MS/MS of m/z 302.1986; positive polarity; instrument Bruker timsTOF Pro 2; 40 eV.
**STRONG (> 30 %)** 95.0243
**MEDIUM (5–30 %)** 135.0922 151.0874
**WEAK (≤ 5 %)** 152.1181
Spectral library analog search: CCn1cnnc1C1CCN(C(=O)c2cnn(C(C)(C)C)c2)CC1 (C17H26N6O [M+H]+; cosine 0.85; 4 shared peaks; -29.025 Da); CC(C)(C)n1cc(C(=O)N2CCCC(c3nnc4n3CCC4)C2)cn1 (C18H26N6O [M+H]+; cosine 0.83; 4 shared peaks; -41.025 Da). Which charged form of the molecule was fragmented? [M+H]+. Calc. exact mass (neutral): 301.1903. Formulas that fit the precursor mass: C14H28N3O2P (-2.0 ppm), C16H23N5O (+3.5 ppm), C10H25F2N5O3 (-4.1 ppm), C16H31NS2 (+5.1 ppm), C13H27N5OS (-7.7 ppm); 10 CHNOPSFCl formulas within 10 ppm. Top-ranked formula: C16H23N5O. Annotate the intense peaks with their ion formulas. 151.0874 C8H11N2O+; 135.0922 C8H11N2+; 95.0243 C4H3N2O+. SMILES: c1(C(=O)N2CCCC2c2cnn(C)c2)cnn(C(C)(C)C)c1.
